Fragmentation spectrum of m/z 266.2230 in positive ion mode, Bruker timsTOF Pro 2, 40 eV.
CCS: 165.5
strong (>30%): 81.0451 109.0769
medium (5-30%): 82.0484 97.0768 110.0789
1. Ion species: [M+H]+
2. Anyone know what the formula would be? C15H27N3O
3. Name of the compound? {[(2S,3R)-2-tert-butyloxolan-3-yl]methyl}[(1-ethyl-1H-pyrazol-5-yl)methyl]amine
4. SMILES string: CCn1nccc1CNCC1CCOC1C(C)(C)C
